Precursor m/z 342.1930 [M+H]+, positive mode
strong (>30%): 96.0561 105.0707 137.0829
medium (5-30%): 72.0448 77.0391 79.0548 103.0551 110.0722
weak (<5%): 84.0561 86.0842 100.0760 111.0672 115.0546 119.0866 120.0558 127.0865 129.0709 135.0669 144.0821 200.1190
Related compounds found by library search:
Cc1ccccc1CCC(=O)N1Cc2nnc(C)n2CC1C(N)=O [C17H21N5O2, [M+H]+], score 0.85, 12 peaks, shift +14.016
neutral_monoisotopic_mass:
341.1852
Formula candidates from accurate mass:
C9H25FN9O2P (+1.3 ppm), C18H23N5O2 (+1.6 ppm), C13H24ClN9 (+4.1 ppm), C13H29FN3O4P (-6.6 ppm); 32 CHNOPSFCl formulas within 10 ppm
MolecularFormula:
C18H23N5O2
Can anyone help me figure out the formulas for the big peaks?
137.0829 C6H9N4+, 110.0722 C5H8N3+, 105.0707 C8H9+, 103.0551 C8H7+, 96.0561 C4H6N3+
Structure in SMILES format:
Cc1ccccc1CC(=O)N1Cc2nnc(C)n2CC1C(=O)N(C)C
MS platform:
Bruker timsTOF Pro 2
Energy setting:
60 eV
Collision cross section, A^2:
176.8
